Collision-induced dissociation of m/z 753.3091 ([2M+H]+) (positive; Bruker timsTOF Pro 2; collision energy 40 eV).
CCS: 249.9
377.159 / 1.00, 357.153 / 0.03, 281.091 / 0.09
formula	C19H19F3N4O
